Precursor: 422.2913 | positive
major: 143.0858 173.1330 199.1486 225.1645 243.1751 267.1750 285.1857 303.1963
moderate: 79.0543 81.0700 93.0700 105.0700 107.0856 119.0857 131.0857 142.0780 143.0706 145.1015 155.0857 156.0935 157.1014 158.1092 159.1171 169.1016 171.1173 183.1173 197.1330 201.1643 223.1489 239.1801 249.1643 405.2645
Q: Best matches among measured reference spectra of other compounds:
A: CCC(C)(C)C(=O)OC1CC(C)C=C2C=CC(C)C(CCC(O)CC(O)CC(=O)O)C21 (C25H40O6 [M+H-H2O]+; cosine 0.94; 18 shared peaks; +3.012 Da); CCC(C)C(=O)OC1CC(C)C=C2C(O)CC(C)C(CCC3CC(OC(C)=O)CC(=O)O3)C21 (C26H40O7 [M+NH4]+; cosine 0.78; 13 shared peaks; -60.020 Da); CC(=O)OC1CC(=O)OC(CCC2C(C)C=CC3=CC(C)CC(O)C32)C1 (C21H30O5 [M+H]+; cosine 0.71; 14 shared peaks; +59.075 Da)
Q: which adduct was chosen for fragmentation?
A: [M+NH4]+
Q: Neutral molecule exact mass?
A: 404.2563
Q: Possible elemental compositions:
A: C15H30F2N10O (+0.6 ppm), C24H36O5 (+3.0 ppm), C13H35F2N8O2P (-3.4 ppm); 21 CHNOPSFCl formulas within 5 ppm
Q: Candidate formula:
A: C24H36O5
Q: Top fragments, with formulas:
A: 285.1857 C19H25O2+; 243.1751 C17H23O+; 225.1645 C17H21+; 199.1486 C15H19+; 143.0858 C11H11+
Q: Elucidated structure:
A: CCC(C)C(=O)OC1CC(C)C=C2C=CC(C)C(CCC3CC(O)CC(=O)O3)C21
Q: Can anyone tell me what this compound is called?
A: lovastatin
Q: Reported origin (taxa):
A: Aspergillus terreus, Monascus ruber, Monascus purpureus and 2 more
Q: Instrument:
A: Orbitrap ID-X
Q: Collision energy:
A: NCE 15/20/60 merged
